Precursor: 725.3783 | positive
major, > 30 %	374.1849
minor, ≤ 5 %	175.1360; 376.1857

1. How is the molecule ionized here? [2M+Na]+
2. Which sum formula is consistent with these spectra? C21H25N3O2
3. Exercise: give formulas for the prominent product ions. 374.1849 C21H25N3NaO2+
4. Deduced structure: Cc1cccc(C(C)C)c1NC(=O)C1CC(=O)N(Cc2ccccn2)C1
5. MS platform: Bruker timsTOF Pro 2
6. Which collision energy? stepped 20/40/60 eV
7. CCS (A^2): 253.7
